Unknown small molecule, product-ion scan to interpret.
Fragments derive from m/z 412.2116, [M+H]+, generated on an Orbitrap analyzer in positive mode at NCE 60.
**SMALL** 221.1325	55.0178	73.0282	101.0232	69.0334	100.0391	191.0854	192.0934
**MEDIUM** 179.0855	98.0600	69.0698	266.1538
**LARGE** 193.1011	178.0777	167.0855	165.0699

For [M+H]+ the neutral molecule weighs 412.2116 - 1.0073 = 411.2043.
Searched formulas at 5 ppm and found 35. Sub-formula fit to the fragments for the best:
C24H29NO5 -0.6 ppm, 100%
C25H30FNOS +2.7 ppm, 97%
C25H25N5O -3.9 ppm, 97%
In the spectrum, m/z 73.0282 is attributed to C3H5O2+ from C24H29NO5, which C25H25N5O cannot reproduce.
Final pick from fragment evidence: C24H29NO5, at -0.6 ppm, RDBE 11.
Main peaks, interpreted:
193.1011 C15H13+, loss of C9H17NO5
179.0855 C14H11+, loss of C10H19NO5
178.0777 C14H10+, loss of C10H20NO5
167.0855 C13H11+, loss of C11H19NO5
165.0699 C13H9+, loss of C11H21NO5
98.0600 C5H8NO+, loss of C19H22O4
69.0698 C5H9+, loss of C19H21NO5
Likely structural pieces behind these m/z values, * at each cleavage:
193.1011 *CC(*)Cc1ccc(-c2ccccc2)cc1
179.0855 *C(*)Cc1ccc(-c2ccccc2)cc1
178.0777 *C(*)Cc1ccc(-c2ccccc2)cc1
167.0855 *Cc1ccc(-c2ccccc2)cc1
The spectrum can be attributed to Sacubitril, C24H29NO5, CCOC(=O)C(C)CC(Cc1ccc(-c2ccccc2)cc1)NC(=O)CCC(=O)O.
